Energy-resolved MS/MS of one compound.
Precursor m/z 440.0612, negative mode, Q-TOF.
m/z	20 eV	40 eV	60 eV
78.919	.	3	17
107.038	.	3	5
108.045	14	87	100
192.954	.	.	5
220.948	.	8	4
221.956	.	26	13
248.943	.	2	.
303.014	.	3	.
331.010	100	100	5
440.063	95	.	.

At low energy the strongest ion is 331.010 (C15H12BrN2O2-), but at high energy 108.045 (C6H6NO-) outgrows it.
Ion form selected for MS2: [M-H]-. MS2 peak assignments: 331.010 C15H12BrN2O2-, 221.956 C9H5BrNO-, 108.045 C6H6NO-, 78.919 Br-. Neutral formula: C21H20BrN3O3. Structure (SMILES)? Cc1ccc(OC2CCN(C(=O)c3c(O)cnc4c(Br)cccc34)CC2)nc1. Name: 8-bromo-4-{4-[(5-methylpyridin-2-yl)oxy]piperidine-1-carbonyl}quinolin-3-ol.
